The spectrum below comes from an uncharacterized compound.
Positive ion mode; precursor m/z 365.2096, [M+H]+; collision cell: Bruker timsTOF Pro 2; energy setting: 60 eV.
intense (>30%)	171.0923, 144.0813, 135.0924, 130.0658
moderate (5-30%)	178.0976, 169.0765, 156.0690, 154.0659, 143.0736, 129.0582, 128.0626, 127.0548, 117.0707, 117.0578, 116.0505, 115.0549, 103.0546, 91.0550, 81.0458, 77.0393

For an [M+H]+ ion, the uncharged species has mass 365.2096 - 1.0073 = 364.2023 Da.
The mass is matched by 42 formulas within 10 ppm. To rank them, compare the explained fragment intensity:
C17H25FN6O2 +0.1 ppm, 100%
C18H29N4O2P -1.3 ppm, 100%
C20H24N6O +3.2 ppm, 100%
Tie-break: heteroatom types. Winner C20H24N6O (+3.2 ppm, RDBE 12); runner-up C17H25FN6O2 needs more element kinds.
Fragment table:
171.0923 C11H11N2+, loss of C9H14N4O
169.0765 C11H9N2+, loss of C9H16N4O
156.0690 C10H8N2+, loss of C10H17N4O
154.0659 C11H8N+, loss of C9H17N5O
135.0924 C8H11N2+, loss of C12H14N4O
130.0658 C9H8N+, loss of C11H17N5O
103.0546 C8H7+, loss of C12H18N6O
The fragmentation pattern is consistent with CC(NC(=O)N1CCC(c2ccn[nH]2)CC1)c1ccc(-n2cccn2)cc1, formula C20H24N6O.
